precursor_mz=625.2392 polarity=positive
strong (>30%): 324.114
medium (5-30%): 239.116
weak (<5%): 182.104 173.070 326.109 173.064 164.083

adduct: [2M+Na]+
neutral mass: 301.1249
formula: C16H19N3OS
smiles: CCc1ccnc(C(=O)NC2(c3nccs3)CCCC2)c1
instrument: Bruker timsTOF Pro 2
collision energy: 60 eV
ccs: 251.2
